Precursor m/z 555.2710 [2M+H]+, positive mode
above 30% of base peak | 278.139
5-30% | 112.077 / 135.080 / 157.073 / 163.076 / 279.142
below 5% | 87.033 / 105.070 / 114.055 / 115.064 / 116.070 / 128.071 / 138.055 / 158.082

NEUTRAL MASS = 277.1314
FORMULA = C15H19NO4
GROUPS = carboxylic acid; amide; benzene ring; pyrrolidine
SMILES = c1(C)cccc(C)c1OCC(=O)N1CCC(C(=O)O)C1
INSTRUMENT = Bruker timsTOF Pro 2
COLLISION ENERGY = 20/40/60 eV combined
CCS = 231.2
